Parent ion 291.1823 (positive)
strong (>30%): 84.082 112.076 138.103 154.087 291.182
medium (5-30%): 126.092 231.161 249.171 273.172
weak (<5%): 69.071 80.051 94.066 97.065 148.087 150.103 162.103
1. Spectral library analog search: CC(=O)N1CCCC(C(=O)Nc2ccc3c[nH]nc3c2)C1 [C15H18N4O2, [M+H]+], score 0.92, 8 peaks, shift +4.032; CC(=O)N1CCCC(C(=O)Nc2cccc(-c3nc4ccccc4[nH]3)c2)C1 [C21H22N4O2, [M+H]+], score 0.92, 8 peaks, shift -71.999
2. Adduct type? [M+H]+
3. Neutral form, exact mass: 290.1743
4. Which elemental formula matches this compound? C15H22N4O2
5. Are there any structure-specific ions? 84.082 = tetrahydropyridinium (piperidine type)
6. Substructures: amide; piperidine; pyrazole
7. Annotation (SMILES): CC(=O)N1CCCC(C(=O)Nc2cc(C3CC3)n(C)n2)C1
8. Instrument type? Bruker timsTOF Pro 2
9. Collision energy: 20/40/60 eV combined
10. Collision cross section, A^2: 170.3
